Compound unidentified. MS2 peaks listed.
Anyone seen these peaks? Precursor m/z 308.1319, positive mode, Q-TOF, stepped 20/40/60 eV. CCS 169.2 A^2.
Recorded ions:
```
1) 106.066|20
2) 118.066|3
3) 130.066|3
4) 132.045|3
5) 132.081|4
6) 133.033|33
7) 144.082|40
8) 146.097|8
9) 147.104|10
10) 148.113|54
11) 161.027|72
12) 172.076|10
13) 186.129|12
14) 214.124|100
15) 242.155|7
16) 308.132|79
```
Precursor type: [M+H]+
Give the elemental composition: C16H21NO3S
Give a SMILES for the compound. CC1Cc2ccccc2N(C(=O)CC2CCS(=O)(=O)C2)C1
Can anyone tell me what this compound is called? 3-[2-(3-methyl-1,2,3,4-tetrahydroquinolin-1-yl)-2-oxoethyl]-1lambda6-thiolane-1,1-dione
